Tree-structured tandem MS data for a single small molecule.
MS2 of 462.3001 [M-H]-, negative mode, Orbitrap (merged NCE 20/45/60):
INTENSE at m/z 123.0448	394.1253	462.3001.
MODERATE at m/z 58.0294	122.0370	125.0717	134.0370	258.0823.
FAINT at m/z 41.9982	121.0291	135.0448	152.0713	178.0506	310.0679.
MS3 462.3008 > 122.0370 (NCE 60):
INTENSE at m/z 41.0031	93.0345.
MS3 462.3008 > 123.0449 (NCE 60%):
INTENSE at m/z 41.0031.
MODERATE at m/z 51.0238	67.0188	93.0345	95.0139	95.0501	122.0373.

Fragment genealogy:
C30H40NO3- -(C23H34NO)-> C7H6O2-
C30H40NO3- -(C23H33NO)-> C7H7O2-
{"formula": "C30H41NO3", "smiles": "CCC=CCC=CCC=CCC=CCC=CCC=CCCC(=O)NCCc1ccc(O)c(O)c1", "name": "dopamine-C22:6"}
